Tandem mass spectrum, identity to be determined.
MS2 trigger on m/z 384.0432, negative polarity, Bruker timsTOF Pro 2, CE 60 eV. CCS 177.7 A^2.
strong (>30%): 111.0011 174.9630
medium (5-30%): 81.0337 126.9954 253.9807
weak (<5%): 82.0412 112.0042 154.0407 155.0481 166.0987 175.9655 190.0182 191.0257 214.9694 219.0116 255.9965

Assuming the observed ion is [M-H]-, M is 384.0432 + 1.0073 = 385.0505 Da.
formula_candidates=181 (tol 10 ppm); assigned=C15H16ClN3O5S; error=+1.4 ppm; rdbe=9
Fragment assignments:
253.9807 C9H5ClN3O2S-, loss of C6H10O3
174.9630 C6H4ClO2S-, loss of C9H11N3O3
126.9954 C6H4ClO-, loss of C9H11N3O4S
111.0011 C6H4Cl-, loss of C9H11N3O5S
Substructure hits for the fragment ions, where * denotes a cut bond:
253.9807 *c1ccc(S(=O)(=O)Nc2ccn(*)n2)c(Cl)c1
174.9630 *c1ccc(S(*)(=O)=O)c(Cl)c1
111.0011 *c1ccc(*)c(Cl)c1
Candidate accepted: O=C(O)c1ccc(S(=O)(=O)Nc2ccn(C3CCOCC3)n2)c(Cl)c1, C15H16ClN3O5S.
